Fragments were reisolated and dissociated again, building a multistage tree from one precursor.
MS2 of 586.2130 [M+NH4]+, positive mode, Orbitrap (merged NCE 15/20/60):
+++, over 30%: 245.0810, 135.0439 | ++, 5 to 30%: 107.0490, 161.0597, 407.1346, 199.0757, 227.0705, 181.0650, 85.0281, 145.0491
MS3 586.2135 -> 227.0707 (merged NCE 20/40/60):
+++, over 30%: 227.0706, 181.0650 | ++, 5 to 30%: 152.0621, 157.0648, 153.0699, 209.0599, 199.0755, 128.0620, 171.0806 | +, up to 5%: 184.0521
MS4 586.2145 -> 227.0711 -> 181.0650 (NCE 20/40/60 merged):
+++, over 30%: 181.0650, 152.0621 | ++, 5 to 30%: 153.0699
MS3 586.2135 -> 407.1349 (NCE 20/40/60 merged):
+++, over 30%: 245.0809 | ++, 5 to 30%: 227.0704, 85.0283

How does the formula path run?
C26H36NO14+ -(C12H25NO11)-> C14H11O3+ -(CH2O2)-> C13H9O+
C26H36NO14+ -(C6H13NO5)-> C20H23O9+
Which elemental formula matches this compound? C26H32O14. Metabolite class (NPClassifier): Shikimates and Phenylpropanoids; Stilbenoids; Monomeric stilbenes. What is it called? Mulberroside A. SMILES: OCC1OC(Oc2cc(O)cc(C=Cc3ccc(OC4OC(CO)C(O)C(O)C4O)cc3O)c2)C(O)C(O)C1O.
